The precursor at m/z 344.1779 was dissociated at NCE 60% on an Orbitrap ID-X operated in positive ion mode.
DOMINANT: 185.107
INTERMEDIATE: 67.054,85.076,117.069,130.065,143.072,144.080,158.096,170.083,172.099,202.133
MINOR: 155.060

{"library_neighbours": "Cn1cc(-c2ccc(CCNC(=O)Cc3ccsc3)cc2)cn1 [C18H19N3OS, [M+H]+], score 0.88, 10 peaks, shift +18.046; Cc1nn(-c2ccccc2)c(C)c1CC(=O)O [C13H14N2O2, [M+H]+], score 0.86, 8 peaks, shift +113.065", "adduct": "[M+H]+", "formula": "C19H25N3OS", "smiles": "Cn1cc(-c2ccc(CCNC(=O)CSC3CCCC3)cc2)cn1", "name": "2-(cyclopentylsulfanyl)-N-{2-[4-(1-methyl-1H-pyrazol-4-yl)phenyl]ethyl}acetamide"}
